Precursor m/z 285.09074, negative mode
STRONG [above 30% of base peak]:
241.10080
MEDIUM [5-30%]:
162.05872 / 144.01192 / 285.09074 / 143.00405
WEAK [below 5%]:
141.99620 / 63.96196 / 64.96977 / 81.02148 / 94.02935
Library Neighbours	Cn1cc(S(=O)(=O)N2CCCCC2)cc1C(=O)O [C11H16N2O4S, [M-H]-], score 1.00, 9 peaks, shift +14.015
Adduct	[M-H]-
Formula	C12H18N2O4S
Precursor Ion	C12H17N2O4S-
Fragments	241.10080 C11H17N2O2S-; 162.05872 C6H12NO2S-; 144.01192 C5H6NO2S-; 143.00405 C5H5NO2S-; 141.99620 C5H4NO2S-
Smiles	CC1CCCN(S(=O)(=O)c2cc(C(=O)O)n(C)c2)C1
Name	1-METHYL-4-[(3-METHYLPIPERIDIN-1-YL)SULFONYL]-1H-PYRROLE-2-CARBOXYLIC ACID
Instrument	Orbitrap ID-X
Collision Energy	NCE 30%
